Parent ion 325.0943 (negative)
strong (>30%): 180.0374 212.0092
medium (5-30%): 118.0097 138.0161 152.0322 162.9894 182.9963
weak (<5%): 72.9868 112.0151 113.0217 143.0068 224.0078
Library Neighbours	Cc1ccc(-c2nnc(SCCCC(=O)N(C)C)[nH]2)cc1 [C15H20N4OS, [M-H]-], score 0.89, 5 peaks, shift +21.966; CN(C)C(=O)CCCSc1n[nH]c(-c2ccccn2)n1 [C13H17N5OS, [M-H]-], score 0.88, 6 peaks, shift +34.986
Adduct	[M-H]-
Formula	C14H16F2N4OS
Precursor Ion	C14H15F2N4OS-
Smiles	c1(F)cc(F)cc(-c2nc(SCCCC(=O)N(C)C)n[nH]2)c1
Name	4-{[5-(3,5-difluorophenyl)-1H-1,2,4-triazol-3-yl]sulfanyl}-N,N-dimethylbutanamide
Instrument	Bruker timsTOF Pro 2
Collision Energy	60 eV
Ccs	254.8
